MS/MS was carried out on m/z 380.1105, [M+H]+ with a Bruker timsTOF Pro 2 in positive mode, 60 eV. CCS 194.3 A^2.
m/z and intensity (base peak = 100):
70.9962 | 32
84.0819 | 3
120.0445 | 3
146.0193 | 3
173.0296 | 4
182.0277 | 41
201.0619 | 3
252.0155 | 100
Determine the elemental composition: C17H21N3O3S2. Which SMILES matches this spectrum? CC1C(=O)NCCCN1Cc1csc(-c2ccc(S(C)(=O)=O)cc2)n1. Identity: 4-{[2-(4-methanesulfonylphenyl)-1,3-thiazol-4-yl]methyl}-3-methyl-1,4-diazepan-2-one.
